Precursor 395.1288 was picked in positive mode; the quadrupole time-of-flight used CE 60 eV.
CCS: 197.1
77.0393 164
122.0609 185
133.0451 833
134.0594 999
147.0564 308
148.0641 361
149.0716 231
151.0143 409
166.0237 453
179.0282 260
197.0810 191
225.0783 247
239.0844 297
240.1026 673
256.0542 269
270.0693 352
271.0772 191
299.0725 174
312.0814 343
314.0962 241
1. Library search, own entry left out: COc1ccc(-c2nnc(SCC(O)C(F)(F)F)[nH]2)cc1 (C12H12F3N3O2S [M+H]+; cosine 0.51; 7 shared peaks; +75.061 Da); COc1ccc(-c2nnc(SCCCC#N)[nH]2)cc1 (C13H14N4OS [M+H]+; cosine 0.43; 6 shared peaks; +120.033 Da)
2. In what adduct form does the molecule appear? [M+H]+
3. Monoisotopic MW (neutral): 394.1212
4. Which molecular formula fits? C19H18N6O2S
5. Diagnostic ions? 77.0393 = phenyl
6. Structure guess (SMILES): COc1ccc(-c2nnc(SCc3c[nH]nn3)n2-c2ccc(OC)cc2)cc1
